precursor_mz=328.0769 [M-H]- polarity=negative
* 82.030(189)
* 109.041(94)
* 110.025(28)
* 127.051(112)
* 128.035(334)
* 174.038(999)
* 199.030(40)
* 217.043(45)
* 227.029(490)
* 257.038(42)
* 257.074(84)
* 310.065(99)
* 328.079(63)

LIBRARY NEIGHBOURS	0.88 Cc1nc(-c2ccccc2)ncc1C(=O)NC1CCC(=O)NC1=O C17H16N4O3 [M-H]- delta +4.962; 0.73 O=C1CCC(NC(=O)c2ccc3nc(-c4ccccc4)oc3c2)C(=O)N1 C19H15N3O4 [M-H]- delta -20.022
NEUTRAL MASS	329.0834
CANDIDATE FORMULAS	C16H15N3O3S (+2.3 ppm), C17H8FN7 (+5.0 ppm), C10H15ClF3N5O2 (-7.5 ppm); 71 CHNOPSFCl formulas within 10 ppm
FORMULA	C16H15N3O3S
RDBE	11
SMILES	Cc1nc(-c2cccs2)ccc1C(=O)NC1CCC(=O)NC1=O
INSTRUMENT	Bruker timsTOF Pro 2
COLLISION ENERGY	40 eV
CCS	181.2
